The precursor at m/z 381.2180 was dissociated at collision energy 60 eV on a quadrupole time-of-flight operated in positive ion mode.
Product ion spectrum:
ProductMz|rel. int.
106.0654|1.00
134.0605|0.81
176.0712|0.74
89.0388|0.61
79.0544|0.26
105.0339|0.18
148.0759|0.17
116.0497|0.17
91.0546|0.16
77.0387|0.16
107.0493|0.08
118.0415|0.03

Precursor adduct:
[M+H]+
Which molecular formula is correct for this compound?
C23H28N2O3
Translate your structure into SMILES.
CC(=O)NCc1ccc(C(=O)N2CCCC(CO)(Cc3ccccc3)C2)cc1
